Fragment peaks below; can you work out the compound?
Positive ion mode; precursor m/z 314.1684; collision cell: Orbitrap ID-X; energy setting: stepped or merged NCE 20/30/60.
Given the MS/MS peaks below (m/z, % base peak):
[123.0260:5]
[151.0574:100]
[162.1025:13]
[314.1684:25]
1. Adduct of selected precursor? [M+H]+
2. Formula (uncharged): C18H23N3S
3. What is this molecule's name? 1-(PYRIDIN-2-YL)-4-[(4,5,6,7-TETRAHYDRO-1-BENZOTHIOPHEN-3-YL)METHYL]PIPERAZINE
4. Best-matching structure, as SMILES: c1ccc(N2CCN(Cc3csc4c3CCCC4)CC2)nc1
